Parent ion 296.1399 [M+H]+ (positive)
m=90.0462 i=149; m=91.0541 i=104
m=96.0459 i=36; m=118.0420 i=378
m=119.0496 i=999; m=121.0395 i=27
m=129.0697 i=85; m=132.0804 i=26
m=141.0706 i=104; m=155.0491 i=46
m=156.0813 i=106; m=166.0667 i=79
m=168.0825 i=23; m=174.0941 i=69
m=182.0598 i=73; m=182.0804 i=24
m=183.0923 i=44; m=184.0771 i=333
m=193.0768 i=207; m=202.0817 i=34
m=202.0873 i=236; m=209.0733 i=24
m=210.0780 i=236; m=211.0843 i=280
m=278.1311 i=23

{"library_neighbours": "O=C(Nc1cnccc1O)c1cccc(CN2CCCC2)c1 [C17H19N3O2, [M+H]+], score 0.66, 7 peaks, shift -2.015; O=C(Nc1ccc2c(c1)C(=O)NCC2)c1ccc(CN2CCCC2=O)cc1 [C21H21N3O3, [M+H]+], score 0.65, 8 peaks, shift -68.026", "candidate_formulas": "C17H17N3O2 (+1.9 ppm), C12H17F4N3O (+6.3 ppm), C11H22ClN3O4 (+9.3 ppm); 23 CHNOPSFCl formulas within 10 ppm", "formula": "C17H17N3O2", "precursor_ion": "C17H18N3O2+", "diagnostic_ions": "91.0541 = benzyl/tropylium", "smiles": "O=C(Nc1cccnc1)c1cccc(CN2CCCC2=O)c1", "instrument": "Bruker timsTOF Pro 2", "collision_energy": "40 eV", "ccs": "170.5"}
